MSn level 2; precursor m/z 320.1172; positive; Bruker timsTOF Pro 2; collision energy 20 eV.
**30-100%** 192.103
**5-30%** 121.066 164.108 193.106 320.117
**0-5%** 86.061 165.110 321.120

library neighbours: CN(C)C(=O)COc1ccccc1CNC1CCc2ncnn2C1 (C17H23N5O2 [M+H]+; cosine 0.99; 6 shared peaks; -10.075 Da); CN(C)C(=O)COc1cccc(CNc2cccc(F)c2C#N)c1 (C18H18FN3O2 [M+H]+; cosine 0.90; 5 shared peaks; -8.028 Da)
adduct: [M+H]+
neutral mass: 319.1088
formula: C16H18ClN3O2
fragments: 192.103 C11H14NO2+, 164.108 C10H14NO+, 121.066 C8H9O+, 86.061 C4H8NO+
smiles: CN(C)C(=O)COc1ccccc1CNc1cc(Cl)ccn1
name: 2-(2-{[(4-chloropyridin-2-yl)amino]methyl}phenoxy)-N,N-dimethylacetamide
